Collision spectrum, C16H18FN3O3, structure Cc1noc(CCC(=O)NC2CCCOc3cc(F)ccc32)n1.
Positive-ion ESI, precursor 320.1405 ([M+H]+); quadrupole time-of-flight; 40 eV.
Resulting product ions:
strong (>30%): 109.0459 [C7H6F+] 165.0721 [C10H10FO+]
medium (5-30%): 125.0407 [C7H6FO+] 137.0768 [C9H10F+]
weak (<5%): 117.0707 137.0407 [C8H6FO+] 139.0511 150.0481
Ion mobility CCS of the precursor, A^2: 177.8
